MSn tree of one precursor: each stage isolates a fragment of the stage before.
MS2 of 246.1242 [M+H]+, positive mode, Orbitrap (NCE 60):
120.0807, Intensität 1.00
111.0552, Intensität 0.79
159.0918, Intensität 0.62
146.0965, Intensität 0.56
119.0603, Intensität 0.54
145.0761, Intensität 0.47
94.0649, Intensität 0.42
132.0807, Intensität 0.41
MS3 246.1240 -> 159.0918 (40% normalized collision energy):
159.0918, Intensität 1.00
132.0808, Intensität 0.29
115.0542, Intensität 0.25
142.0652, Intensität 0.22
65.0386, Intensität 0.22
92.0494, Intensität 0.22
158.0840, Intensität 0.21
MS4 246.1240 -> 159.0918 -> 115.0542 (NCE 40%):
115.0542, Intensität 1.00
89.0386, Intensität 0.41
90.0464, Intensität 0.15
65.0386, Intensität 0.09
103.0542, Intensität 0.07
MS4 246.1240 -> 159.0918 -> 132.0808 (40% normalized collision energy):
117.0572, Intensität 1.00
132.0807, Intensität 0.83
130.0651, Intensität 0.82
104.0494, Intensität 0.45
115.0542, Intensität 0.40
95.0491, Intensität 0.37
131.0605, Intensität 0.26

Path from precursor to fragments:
C13H16N3O2+ -(C3H5NO2)-> C10H11N2+ -(CH4N2)-> C9H7+
C13H16N3O2+ -(C3H5NO2)-> C10H11N2+ -(CHN)-> C9H10N+
Top-ranked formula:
C13H15N3O2
Top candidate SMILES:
CC(=O)Nc1ccc(C2=NNC(=O)CC2C)cc1
